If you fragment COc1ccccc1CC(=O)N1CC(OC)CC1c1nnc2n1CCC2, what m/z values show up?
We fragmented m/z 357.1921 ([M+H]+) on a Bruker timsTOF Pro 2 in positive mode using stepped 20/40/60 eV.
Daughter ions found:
91.0547 92
100.0762 177
110.0719 611
121.0655 87
209.1404 233
357.1930 999
